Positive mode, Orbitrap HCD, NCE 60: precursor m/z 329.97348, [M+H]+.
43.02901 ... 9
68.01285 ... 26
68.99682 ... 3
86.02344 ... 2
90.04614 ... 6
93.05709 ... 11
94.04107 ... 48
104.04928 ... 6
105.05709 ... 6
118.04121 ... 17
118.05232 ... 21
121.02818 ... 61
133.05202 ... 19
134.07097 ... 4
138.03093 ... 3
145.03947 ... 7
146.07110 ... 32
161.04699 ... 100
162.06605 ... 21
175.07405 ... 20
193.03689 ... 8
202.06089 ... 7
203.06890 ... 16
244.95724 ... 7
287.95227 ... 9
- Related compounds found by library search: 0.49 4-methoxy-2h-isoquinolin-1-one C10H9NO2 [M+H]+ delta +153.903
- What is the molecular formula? C10H8IN3O2
- Formula, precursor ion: C10H9IN3O2+
- Annotated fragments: 203.06890 C10H9N3O2+; 202.06089 C10H8N3O2+; 175.07405 C9H9N3O+
- Molecular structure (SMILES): Nc1nc(Oc2ccc(I)cc2)cc(=O)[nH]1
- Name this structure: 2-amino-6-(4-iodophenoxy)-4-pyrimidinol
